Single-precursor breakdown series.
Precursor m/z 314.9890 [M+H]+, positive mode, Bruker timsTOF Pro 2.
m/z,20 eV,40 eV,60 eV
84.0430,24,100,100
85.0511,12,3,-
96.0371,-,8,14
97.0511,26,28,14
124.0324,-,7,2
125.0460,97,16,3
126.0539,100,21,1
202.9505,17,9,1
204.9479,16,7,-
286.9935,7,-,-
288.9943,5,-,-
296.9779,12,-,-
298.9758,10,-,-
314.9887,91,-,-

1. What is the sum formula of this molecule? C10H8BrFN4O2
2. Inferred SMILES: O=C(COc1ccc(Br)cc1F)Nc1nnc[nH]1
